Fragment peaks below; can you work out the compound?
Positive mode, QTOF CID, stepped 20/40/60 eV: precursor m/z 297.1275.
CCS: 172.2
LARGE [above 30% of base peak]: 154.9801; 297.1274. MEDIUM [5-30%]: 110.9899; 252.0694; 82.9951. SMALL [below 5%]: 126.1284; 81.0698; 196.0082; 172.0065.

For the [M+H]+ case the neutral comes to 297.1275 - 1.0073 = 296.1202 Da.
Of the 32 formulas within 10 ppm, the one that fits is C14H20N2O3S (+2.6 ppm, RDBE 6).
Here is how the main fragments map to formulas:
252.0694 C12H14NO3S+, loss of dimethylamine or ethylamine (C2H7N)
154.9801 C6H3O3S+, loss of C8H18N2
126.1284 C8H16N+, loss of C6H5NO3S
110.9899 C5H3OS+, loss of C9H18N2O2
82.9951 C4H3S+, loss of C10H18N2O3
The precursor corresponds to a C14H20N2O3S species with structure CN(C)C1CC(NC(=O)c2ccc(C(=O)O)s2)C1(C)C.
